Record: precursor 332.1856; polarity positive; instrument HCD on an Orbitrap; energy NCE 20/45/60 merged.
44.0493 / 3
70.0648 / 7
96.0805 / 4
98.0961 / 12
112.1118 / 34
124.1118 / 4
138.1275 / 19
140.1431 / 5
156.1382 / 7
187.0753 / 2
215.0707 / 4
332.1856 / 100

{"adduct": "[M+H]+", "candidate_formulas": "C19H25NO4 (-0.1 ppm), C14H28F3NO2S (-2.9 ppm), C14H25F4NO3 (+3.8 ppm), C20H26FNS (+4.0 ppm), C12H22FN7O3 (+4.6 ppm); 15 CHNOPSFCl formulas within 5 ppm", "formula": "C19H25NO4", "fragments": "215.0707 C13H11O3+; 156.1382 C9H18NO+; 140.1431 C9H18N+; 138.1275 C9H16N+; 112.1118 C7H14N+; 98.0961 C6H12N+; 96.0805 C6H10N+; 70.0648 C4H8N+", "groups": "alcohol, tertiary amine, benzene ring, piperidine", "smiles": "Cc1cc(=O)oc2cc(OCC(O)CN3CCC(C)CC3)ccc12"}
